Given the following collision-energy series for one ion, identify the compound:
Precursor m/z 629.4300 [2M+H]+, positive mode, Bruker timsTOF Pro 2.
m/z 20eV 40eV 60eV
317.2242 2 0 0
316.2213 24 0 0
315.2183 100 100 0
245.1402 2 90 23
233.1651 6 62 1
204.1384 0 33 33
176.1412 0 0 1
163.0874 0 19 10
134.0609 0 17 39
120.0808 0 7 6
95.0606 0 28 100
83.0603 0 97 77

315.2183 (C18H27N4O+) rules the low-energy spectrum, and 95.0606 (C5H7N2+) rules the high-energy one.
Fragments	315.2183 C18H27N4O+, 245.1402 C13H17N4O+, 233.1651 C14H21N2O+, 204.1384 C13H18NO+, 163.0874 C9H11N2O+, 134.0609 C8H8NO+, 95.0606 C5H7N2+, 83.0603 C4H7N2+
Formula	C18H26N4O
Smiles	Cc1c(NC(C)C(C)C)cccc1C(=O)NCc1cnn(C)c1
Name	2-methyl-N-[(1-methyl-1H-pyrazol-4-yl)methyl]-3-[(3-methylbutan-2-yl)amino]benzamide
